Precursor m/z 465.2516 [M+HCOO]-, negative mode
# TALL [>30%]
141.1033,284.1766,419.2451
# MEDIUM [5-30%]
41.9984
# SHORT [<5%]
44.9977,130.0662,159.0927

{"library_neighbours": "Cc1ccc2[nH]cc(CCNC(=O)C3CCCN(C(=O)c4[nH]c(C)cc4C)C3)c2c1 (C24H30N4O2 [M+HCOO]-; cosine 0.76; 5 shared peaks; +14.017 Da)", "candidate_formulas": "C22H33FN4O3 (-0.6 ppm), C25H32N4O2 (+2.1 ppm), C21H40O6S (-2.8 ppm), C25H40OS2 (+3.2 ppm); 29 CHNOPSFCl formulas within 5 ppm", "formula": "C25H32N4O2", "diagnostic_ions": "41.9984 = cyanate", "groups": "amide, benzene ring, indole, piperidine", "smiles": "Cc1[nH]c(C(=O)N2CCC(CC(=O)NCCc3c[nH]c4ccccc34)CC2)c(C)c1C", "instrument": "Orbitrap ID-X, MSn scans merged into one pseudo-MS2", "collision_energy": "merged NCE 15/20/40/60"}
